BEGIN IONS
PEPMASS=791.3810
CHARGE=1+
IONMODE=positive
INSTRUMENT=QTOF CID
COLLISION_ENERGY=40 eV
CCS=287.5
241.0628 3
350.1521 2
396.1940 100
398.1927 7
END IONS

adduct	[2M+H]+
formula	C21H30ClNO4
fragments	396.1940 C21H31ClNO4+
rdbe	7
smiles	CCCOc1c(Cl)cc(C(=O)N2CCC3(CC(OCC)C3)C2)cc1OCC
